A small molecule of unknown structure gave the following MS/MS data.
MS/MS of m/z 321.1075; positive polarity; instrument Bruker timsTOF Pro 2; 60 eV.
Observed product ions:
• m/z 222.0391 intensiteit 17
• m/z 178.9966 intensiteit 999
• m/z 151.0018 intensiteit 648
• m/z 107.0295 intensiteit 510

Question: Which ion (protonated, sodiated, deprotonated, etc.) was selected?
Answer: [M+H]+
Question: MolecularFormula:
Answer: C16H17FN2O2S
Question: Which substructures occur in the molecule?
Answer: amide, lactam, benzene ring, piperazine, thiophene, aryl fluoride
Question: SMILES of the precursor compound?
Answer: CCCC1C(=O)NCCN1C(=O)c1cc2cc(F)ccc2s1
